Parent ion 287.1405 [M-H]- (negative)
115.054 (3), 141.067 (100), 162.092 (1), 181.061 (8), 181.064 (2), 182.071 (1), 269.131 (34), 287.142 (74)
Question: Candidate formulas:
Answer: C16H20N2O3 (+1.3 ppm), C11H21ClN6O (+4.3 ppm), C15H25ClO3 (-5.0 ppm); 20 CHNOPSFCl formulas within 10 ppm
Question: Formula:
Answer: C16H20N2O3
Question: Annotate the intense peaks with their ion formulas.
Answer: 269.131 C16H17N2O2-; 181.061 C8H9N2O3-; 141.067 C6H9N2O2-
Question: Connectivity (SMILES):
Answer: CN1C(=O)CCC1C(=O)NCC1(O)Cc2ccccc2C1
Question: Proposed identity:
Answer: N-[(2-hydroxy-2,3-dihydro-1H-inden-2-yl)methyl]-1-methyl-5-oxopyrrolidine-2-carboxamide
Question: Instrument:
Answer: Bruker timsTOF Pro 2
Question: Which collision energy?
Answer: 20 eV
Question: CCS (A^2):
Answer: 172.3
